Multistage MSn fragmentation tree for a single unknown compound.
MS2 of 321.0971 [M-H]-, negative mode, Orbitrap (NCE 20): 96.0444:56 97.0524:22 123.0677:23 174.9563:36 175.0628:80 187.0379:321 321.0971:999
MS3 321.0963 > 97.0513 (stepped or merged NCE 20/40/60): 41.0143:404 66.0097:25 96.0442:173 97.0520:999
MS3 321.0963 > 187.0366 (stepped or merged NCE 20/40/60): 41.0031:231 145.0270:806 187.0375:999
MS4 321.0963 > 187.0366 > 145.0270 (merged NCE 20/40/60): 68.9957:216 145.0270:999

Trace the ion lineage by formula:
C15H12F3N4O- -(C12H7F3O)-> C3H5N4-
C15H12F3N4O- -(C3H7FN4O)-> C12H5F2-
Chemical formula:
C15H13F3N4O
Deduced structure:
c1cc(CNc2n[nH]c(C)n2)oc1-c1cccc(C(F)(F)F)c1
